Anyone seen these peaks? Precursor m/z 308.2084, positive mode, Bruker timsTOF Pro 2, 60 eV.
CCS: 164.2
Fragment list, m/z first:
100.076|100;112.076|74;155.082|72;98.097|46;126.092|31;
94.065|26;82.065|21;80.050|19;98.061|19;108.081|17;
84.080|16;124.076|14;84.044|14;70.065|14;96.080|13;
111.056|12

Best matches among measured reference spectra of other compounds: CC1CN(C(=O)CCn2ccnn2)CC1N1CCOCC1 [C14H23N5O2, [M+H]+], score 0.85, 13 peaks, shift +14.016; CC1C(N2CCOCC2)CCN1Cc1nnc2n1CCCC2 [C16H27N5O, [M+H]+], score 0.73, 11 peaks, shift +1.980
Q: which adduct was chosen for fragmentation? [M+H]+
What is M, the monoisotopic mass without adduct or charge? 307.2008
Formula: C15H25N5O2
Formula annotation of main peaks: 155.082 C7H11N2O2+, 126.092 C7H12NO+, 112.076 C6H10NO+, 100.076 C5H10NO+, 98.097 C6H12N+, 94.065 C6H8N+, 82.065 C5H8N+, 80.050 C5H6N+
Inferred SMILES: CCC1CN(C(=O)CCn2ccnn2)CC1N1CCOCC1
